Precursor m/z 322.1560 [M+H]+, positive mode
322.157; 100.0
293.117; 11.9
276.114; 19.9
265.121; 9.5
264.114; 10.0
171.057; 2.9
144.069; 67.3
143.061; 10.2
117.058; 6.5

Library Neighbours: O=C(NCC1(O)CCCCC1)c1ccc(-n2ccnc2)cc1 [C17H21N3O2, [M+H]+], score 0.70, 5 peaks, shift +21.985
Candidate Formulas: C8H22ClF2N7O2 (-1.3 ppm), C9H20FN9OS (-2.6 ppm), C19H19N3O2 (+3.1 ppm), C11H20F5N3O2 (+3.6 ppm), C13H24ClN3O4 (+9.9 ppm); 34 CHNOPSFCl formulas within 10 ppm
Formula: C19H19N3O2
Smiles: CCOc1cc(C)ccc1NC(=O)c1cccc(-n2ccnc2)c1
Instrument: Bruker timsTOF Pro 2
Collision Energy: stepped 20/40/60 eV
Ccs: 191.8
